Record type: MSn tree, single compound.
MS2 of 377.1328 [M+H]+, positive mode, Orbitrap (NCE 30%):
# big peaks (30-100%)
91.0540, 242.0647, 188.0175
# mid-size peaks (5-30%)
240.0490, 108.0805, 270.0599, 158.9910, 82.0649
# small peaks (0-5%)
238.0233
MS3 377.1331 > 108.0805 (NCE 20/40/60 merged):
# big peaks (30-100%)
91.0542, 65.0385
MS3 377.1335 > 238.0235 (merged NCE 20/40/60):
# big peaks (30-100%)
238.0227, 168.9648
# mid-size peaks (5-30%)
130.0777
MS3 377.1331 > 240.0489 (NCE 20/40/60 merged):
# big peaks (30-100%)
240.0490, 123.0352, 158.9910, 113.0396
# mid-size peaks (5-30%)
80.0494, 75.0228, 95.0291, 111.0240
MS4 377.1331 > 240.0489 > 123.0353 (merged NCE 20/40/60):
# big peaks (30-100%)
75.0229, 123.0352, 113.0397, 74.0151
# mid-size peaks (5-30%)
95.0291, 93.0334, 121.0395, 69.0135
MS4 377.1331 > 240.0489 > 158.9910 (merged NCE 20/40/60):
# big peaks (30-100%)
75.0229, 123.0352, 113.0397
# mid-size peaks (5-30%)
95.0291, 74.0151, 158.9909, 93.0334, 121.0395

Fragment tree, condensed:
C19H22FN2O3S+ -(C12H12FNO3S)-> C7H10N+
C19H22FN2O3S+ -(C8H11NO)-> C11H11FNO2S+ -(C8H2F)-> C3H9NO2S+
C19H22FN2O3S+ -(C8H11NO)-> C11H11FNO2S+ -(C5H7N)-> C6H4FO2S+
FORMULA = C19H21FN2O3S
SMILES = O=C(NCc1ccccc1)C1CCN(S(=O)(=O)c2ccccc2F)CC1
